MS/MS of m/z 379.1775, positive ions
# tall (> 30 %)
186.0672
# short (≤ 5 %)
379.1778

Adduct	[M+H]+
Candidate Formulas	C20H27ClN2O3 (-2.1 ppm), C21H22N4O3 (+2.7 ppm), C11H28FN4O7P (+6.0 ppm); 85 CHNOPSFCl formulas within 10 ppm
Formula	C21H22N4O3
Rdbe	13
Smiles	CCOC(=O)C(Cc1ccccc1)NC(=O)c1cnn(-c2ccccn2)c1C
Instrument	Bruker timsTOF Pro 2
Collision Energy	20 eV
Ccs	192.2
